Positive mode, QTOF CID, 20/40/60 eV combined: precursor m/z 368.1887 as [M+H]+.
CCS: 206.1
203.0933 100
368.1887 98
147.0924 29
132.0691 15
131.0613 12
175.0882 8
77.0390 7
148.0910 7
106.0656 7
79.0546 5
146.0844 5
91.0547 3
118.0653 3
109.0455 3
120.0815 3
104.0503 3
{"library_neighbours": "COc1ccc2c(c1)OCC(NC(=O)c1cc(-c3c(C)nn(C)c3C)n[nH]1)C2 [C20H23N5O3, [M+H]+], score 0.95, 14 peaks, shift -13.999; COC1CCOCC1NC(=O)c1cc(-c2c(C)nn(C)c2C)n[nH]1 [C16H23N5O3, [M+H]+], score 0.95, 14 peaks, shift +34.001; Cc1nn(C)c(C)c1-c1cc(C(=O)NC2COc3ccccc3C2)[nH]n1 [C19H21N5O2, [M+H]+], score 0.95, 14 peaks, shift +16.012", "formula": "C20H22FN5O", "fragments": "203.0933 C10H11N4O+, 79.0546 C6H7+, 77.0390 C6H5+", "smiles": "Cc1nn(C)c(C)c1-c1cc(C(=O)NC2CC(c3ccccc3F)C2)[nH]n1"}
